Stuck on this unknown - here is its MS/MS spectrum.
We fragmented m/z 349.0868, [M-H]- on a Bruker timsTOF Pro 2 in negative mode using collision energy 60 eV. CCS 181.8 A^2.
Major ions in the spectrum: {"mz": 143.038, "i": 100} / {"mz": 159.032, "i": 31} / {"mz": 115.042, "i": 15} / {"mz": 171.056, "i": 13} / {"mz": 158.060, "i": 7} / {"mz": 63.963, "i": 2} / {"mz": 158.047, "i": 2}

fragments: 158.060 C10H8NO-
formula: C16H18N2O5S
groups: carboxylic acid; methoxy; sulfonamide; benzene ring; pyridine; piperidine
smiles: O=C(O)C1CCN(S(=O)(=O)c2ccc(OC)c3cccnc23)CC1
